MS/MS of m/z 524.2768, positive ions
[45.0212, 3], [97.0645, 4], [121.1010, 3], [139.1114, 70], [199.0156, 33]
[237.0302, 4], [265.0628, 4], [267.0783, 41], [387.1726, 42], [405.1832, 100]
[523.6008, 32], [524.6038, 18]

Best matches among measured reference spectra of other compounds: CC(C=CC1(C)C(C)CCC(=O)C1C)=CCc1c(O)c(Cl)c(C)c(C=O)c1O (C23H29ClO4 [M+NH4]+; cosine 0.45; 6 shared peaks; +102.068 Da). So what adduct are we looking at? [M+NH4]+. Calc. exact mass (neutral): 506.2435. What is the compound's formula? C28H39ClO6. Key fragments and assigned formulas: 405.1832 C23H30ClO4+, 387.1726 C23H28ClO3+, 267.0783 C14H16ClO3+, 265.0628 C14H14ClO3+, 237.0302 C12H10ClO3+, 199.0156 C9H8ClO3+, 139.1114 C9H15O+, 97.0645 C6H9O+. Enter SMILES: CC(=CCc1c(O)c(Cl)c(C)c(C=O)c1O)C(CC1(C)C(C)CCC(=O)C1C)OC(=O)CC(C)C. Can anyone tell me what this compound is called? Cylindrol A4. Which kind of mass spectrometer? Orbitrap ID-X. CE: 20% (normalized).
